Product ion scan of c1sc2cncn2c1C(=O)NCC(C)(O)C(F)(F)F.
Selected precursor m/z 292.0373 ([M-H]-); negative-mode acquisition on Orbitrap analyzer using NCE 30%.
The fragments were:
123.0017(1.00); 98.0242(0.91) (C4H4NO2-); 222.0335(0.44) (C9H8N3O2S-); 168.0271(0.31); 41.9981(0.29) (CNO-); 68.9952(0.17) (CF3-); 180.0229(0.08) (C7H6N3OS-); 70.0293(0.07) (C3H4NO-)
